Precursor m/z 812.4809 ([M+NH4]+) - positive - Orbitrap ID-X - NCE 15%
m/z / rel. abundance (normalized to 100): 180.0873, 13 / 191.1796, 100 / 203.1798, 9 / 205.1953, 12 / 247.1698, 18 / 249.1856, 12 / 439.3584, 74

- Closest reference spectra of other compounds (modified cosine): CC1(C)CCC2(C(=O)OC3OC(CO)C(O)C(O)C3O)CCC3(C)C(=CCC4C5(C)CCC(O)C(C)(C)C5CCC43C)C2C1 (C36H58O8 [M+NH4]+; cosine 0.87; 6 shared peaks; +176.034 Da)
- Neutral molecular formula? C42H66O14
- Can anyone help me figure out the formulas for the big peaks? 439.3584 C30H47O2+; 249.1856 C16H25O2+; 247.1698 C16H23O2+; 205.1953 C15H25+; 191.1796 C14H23+
- What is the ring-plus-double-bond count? 10
- Structural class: Terpene glycosides
- From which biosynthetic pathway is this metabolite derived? Terpenoids; Triterpenoids
- Which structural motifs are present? carboxylic acid, ester, alcohol, glycoside
- Write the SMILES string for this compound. CC1(C)CCC2(C(=O)OC3OC(CO)C(O)C(O)C3O)CCC3(C)C(=CCC4C5(C)CCC(OC6OC(C(=O)O)C(O)C(O)C6O)C(C)(C)C5CCC43C)C2C1
- Which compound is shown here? Wedelin
- Where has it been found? Panax japonicus, Chenopodium quinoa, Panax stipuleanatus, Panax ginseng, among others
